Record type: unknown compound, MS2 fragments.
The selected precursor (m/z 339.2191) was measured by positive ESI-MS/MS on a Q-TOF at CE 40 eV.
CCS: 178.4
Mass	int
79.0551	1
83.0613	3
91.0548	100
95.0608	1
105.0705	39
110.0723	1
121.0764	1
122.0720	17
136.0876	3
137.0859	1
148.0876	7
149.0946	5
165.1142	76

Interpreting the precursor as [M+H]+ gives M = 339.2191 - 1.0073, i.e. 338.2118 Da.
Mass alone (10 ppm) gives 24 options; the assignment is C20H26N4O, error +3.4 ppm, RDBE 10.
Fragment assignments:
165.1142 C8H13N4+, loss of C12H14O
148.0876 C8H10N3+, loss of C12H17NO
122.0720 C6H8N3+, loss of C14H19NO
105.0705 C8H9+, loss of C12H18N4O
91.0548 C7H7+, loss of C13H20N4O; benzyl/tropylium
The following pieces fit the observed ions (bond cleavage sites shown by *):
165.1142 *N1CCN(c2cccnn2)CC1
148.0876 *CCN(CC*)c1cccnn1
105.0705 *C(*)Cc1ccccc1
91.0548 *Cc1ccccc1
Spectrum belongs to 2-benzyl-3-methyl-1-[4-(pyridazin-3-yl)piperazin-1-yl]butan-1-one (C20H26N4O); structure given as CC(C)C(Cc1ccccc1)C(=O)N1CCN(c2cccnn2)CC1.
